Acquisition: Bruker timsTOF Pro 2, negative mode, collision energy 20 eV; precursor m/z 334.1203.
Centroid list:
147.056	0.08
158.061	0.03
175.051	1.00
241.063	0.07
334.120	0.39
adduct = [M-H]-
neutral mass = 335.1270
formula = C19H17N3O3
groups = amide, benzene ring
name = 2-[(4-methyl-2-phenyl-1,3-oxazol-5-yl)formamido]-N-phenylacetamide
smiles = Cc1nc(-c2ccccc2)oc1C(=O)NCC(=O)Nc1ccccc1
